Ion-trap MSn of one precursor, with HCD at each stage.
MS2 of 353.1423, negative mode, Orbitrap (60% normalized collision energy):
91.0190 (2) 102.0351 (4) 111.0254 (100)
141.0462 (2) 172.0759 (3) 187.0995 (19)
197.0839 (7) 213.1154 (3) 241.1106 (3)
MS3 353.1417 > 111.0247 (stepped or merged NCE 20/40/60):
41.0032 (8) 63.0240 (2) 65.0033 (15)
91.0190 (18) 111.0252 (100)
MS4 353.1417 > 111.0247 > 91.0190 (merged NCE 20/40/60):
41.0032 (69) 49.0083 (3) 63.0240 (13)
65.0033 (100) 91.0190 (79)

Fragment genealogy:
C19H18FN4O2- -(C13H14N4O)-> C6H4FO- -(FH)-> C6H3O-
Question: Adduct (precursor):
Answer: [M-H]-
Question: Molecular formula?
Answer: C19H19FN4O2
Question: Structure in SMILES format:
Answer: CCc1nc(-c2ccccc2NC(=O)C(C)Oc2ccccc2F)n[nH]1
Question: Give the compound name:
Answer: N-[2-(3-ethyl-1H-1,2,4-triazol-5-yl)phenyl]-2-(2-fluorophenoxy)propanamide
